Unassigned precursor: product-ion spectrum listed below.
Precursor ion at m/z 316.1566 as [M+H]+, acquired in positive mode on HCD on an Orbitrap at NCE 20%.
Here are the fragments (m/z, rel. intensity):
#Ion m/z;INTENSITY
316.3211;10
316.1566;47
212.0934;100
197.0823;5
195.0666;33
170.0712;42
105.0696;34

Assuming [M+H]+, subtracting the adduct gives 316.1566 - 1.0073 = 315.1493 Da for the neutral.
Formula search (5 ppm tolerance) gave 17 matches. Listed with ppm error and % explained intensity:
C9H26N5O3PS -0.2 ppm, 66%
C16H18FN5O -0.7 ppm, 100%
C16H26FNS2 +0.8 ppm, 80%
C19H17N5 +2.9 ppm, 100%
C15H22FNO5 +3.6 ppm, 80%
Result: C19H17N5 (+2.9 ppm, RDBE 14). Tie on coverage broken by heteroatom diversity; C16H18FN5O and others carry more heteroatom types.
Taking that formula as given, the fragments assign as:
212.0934 C11H10N5+, loss of C8H8
195.0666 C11H7N4+, loss of C8H11N
170.0712 C10H8N3+, loss of C9H10N2
105.0696 C8H9+, loss of C11H9N5
Interpreted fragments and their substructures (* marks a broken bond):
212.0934 *N=C(NC#N)Nc1cccc2ncccc12
170.0712 *C(=NC(C)c1ccccc1)NC#N
105.0696 *C(C)c1ccccc1
Correct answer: CC(N=C(NC#N)Nc1cccc2ncccc12)c1ccccc1 with formula C19H17N5
